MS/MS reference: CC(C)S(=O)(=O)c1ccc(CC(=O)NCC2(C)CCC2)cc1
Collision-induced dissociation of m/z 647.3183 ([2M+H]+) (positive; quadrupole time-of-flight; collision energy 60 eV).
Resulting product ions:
	83.086 / 10
	100.113 / 11
	139.022 / 47
	182.028 / 100
	200.038 / 40
	242.085 / 13
	282.117 / 11
	324.164 / 12
Ion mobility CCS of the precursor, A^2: 261.1
